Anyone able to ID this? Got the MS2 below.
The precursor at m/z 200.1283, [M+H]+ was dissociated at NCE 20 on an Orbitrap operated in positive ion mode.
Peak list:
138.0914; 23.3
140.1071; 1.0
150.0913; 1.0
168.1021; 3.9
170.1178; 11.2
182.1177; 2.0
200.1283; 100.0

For [M+H]+ the neutral molecule weighs 200.1283 - 1.0073 = 199.1210.
The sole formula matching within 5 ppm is C10H17NO3, at +0.9 ppm with RDBE 3.
Can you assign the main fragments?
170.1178 C9H16NO2+, loss of formaldehyde (CH2O)
168.1021 C9H14NO2+, loss of methanol (CH4O)
138.0914 C8H12NO+, loss of C2H6O2
Class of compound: Quinuclidines / Quinuclidones
Result: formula C10H17NO3, SMILES COCC1(CO)C(=O)C2CCN1CC2
